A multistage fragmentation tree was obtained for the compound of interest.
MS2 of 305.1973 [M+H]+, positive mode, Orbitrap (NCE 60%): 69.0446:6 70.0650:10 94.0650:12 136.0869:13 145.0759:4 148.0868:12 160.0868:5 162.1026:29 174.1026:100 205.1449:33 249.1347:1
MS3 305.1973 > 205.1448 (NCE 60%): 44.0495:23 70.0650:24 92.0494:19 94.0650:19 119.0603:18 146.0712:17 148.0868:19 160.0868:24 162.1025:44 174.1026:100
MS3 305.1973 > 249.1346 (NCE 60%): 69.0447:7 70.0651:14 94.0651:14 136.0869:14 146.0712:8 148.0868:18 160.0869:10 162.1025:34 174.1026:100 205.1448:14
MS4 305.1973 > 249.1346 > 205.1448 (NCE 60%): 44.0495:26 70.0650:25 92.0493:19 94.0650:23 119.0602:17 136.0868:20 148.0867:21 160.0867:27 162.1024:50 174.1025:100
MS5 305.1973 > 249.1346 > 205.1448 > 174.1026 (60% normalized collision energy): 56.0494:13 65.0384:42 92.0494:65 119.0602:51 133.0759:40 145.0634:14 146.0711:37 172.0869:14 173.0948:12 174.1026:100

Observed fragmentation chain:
C16H25N4O2+ -(C5H8O2)-> C11H17N4+
C16H25N4O2+ -(C4H8)-> C12H17N4O2+ -(CO2)-> C11H17N4+ -(CH5N)-> C10H12N3+
formula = C16H24N4O2
smiles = N(C)(C(=O)OC(C)(C)C)C1CN(c2cc3c(nn2)CCC3)C1
